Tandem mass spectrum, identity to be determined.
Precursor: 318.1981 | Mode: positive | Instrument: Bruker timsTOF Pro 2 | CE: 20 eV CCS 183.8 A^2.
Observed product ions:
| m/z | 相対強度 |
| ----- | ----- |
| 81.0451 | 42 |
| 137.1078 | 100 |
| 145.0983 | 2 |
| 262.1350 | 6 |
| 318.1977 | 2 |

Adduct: [M+H]+
Formula: C18H24FN3O
Name: 4-[(1-tert-butyl-1H-pyrazol-4-yl)methyl]-2-(3-fluorophenyl)morpholine
Smiles: CC(C)(C)n1cc(CN2CCOC(c3cccc(F)c3)C2)cn1
